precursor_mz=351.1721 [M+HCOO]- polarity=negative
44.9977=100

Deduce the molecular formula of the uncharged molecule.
C17H23FN2O2
Annotated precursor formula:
C18H24FN2O4-
Give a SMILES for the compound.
C1CC(C(=O)NCCCC)CCN1C(=O)c1ccccc1F
Which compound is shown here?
N-butyl-1-(2-fluorobenzoyl)piperidine-4-carboxamide
Instrument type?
Orbitrap ID-X
CE:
NCE 60%
